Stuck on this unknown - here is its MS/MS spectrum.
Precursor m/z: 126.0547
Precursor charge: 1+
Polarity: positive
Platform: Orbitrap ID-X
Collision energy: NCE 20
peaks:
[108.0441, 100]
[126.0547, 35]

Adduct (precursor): [M+H]+. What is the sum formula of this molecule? C6H7NO2. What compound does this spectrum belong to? 6-(hydroxymethyl)pyridin-3-ol. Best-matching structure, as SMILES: OCc1ccc(O)cn1. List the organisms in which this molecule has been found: Codonopsis pilosula.
